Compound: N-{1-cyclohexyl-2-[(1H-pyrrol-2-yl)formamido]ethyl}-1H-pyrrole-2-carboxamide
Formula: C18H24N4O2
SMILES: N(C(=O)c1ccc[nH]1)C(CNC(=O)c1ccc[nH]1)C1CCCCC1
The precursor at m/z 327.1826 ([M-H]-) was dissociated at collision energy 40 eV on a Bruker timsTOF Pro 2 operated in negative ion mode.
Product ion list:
over 30%: [234.162 [C13H20N3O-]]
5 to 30%: [109.041 [C5H5N2O-], 66.036 [C4H4N-], 217.135 [C13H17N2O-], 216.151 [C13H18N3-]]
up to 5%: [235.169]
